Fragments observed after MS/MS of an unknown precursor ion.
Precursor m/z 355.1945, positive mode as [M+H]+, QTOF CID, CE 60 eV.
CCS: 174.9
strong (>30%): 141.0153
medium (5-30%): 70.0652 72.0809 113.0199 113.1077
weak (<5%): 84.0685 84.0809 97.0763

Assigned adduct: [M+H]+. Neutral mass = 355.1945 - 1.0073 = 354.1872 Da.
46 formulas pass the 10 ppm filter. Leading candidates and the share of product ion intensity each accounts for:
C10H24F2N10S -0.5 ppm, 100%
C12H22N10O3 -1.2 ppm, 100%
C17H24F2N4O2 +1.4 ppm, 100%
C16H26N4O5 -8.7 ppm, 100%
Both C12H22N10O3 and C17H24F2N4O2 rationalize the MS/MS pattern to the same extent, and the correct formula is C17H24F2N4O2 (+1.4 ppm, RDBE 7).
How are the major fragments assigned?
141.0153 C7H3F2O+, loss of C10H22N4O
113.1077 C6H13N2+, loss of C11H12F2N2O2
113.0199 C6H3F2+, loss of C11H22N4O2
84.0809 C5H10N+, loss of C12H15F2N3O2
72.0809 C4H10N+, loss of C13H15F2N3O2
70.0652 C4H8N+, loss of C13H17F2N3O2
The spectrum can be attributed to N-(2-{4-[2-(dimethylamino)ethyl]piperazin-1-yl}-2-oxoethyl)-2,4-difluorobenzamide, C17H24F2N4O2, CN(C)CCN1CCN(C(=O)CNC(=O)c2ccc(F)cc2F)CC1.
